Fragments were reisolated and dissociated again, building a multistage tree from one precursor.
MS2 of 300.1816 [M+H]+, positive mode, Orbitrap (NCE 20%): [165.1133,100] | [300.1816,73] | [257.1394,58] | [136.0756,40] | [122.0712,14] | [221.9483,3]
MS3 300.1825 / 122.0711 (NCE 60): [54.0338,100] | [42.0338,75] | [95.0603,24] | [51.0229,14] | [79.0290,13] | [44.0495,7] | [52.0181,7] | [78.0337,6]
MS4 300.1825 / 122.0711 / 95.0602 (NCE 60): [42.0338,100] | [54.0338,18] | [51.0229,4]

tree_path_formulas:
C16H22N5O+, minus C10H14N2O gives C6H8N3+, minus CHN gives C5H7N2+
Question: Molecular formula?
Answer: C16H21N5O
Question: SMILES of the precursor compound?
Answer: Cc1cc(C)c(CNc2ncnc3c2CN(C)CC3)c(=O)[nH]1
Question: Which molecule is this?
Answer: 4,6-dimethyl-3-[({6-methyl-5H,6H,7H,8H-pyrido[4,3-d]pyrimidin-4-yl}amino)methyl]-1,2-dihydropyridin-2-one
